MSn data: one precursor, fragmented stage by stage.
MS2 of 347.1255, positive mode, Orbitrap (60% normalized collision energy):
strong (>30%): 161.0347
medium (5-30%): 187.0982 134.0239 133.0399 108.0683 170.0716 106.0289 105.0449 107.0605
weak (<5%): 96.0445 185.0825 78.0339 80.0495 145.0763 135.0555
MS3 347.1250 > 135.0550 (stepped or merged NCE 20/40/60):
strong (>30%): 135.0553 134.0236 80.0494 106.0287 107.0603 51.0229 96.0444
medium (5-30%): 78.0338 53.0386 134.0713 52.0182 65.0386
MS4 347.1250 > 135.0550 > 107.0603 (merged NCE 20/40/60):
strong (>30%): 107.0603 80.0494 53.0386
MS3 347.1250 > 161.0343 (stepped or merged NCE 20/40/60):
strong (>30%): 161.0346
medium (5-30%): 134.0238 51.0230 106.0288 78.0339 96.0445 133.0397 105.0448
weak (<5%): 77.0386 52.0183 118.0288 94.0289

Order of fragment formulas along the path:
C18H15N6O2+ -(C11H8N4O)-> C7H7N2O+ -(CO)-> C6H7N2+
C18H15N6O2+ -(C10H10N4)-> C8H5N2O2+
{"adduct": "[M+H]+", "formula": "C18H14N6O2", "smiles": "O=C(Nc1ccc(Nc2ncccn2)cc1)c1cn[nH]c1-c1ccco1", "name": "5-(furan-2-yl)-N-{4-[(pyrimidin-2-yl)amino]phenyl}-1H-pyrazole-4-carboxamide"}
